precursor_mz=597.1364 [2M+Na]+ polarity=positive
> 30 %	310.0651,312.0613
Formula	C13H18ClNO2S
Rdbe	5
Instrument	Bruker timsTOF Pro 2
Collision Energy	20/40/60 eV combined
Ccs	244.6
